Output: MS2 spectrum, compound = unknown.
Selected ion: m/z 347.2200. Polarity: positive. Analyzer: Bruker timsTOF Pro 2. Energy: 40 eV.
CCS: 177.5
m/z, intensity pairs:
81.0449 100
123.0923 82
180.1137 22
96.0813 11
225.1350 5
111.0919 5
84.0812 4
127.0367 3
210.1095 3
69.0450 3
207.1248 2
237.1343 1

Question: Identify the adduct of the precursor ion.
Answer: [M+H]+
Question: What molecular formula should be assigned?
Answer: C17H26N6O2
Question: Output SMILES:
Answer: Cc1noc(CN2CCCCC(NCc3cncn3C(C)C)C2=O)n1
